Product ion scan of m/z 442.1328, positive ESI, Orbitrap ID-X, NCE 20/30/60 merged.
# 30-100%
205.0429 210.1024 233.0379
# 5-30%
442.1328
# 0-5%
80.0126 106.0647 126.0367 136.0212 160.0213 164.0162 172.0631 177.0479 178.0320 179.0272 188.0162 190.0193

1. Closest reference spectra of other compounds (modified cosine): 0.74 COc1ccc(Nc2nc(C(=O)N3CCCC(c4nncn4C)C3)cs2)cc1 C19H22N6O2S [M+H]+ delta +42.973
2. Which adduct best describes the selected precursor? [M+H]+
3. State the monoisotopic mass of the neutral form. 441.1259
4. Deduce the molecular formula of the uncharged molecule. C24H19N5O2S
5. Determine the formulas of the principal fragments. 233.0379 C11H9N2O2S+, 210.1024 C13H12N3+, 205.0429 C10H9N2OS+, 179.0272 C8H7N2OS+, 177.0479 C9H9N2S+
6. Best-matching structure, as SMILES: CC(C(=O)Nc1ccccc1-c1cn2ccccc2n1)n1nc(-c2cccs2)ccc1=O
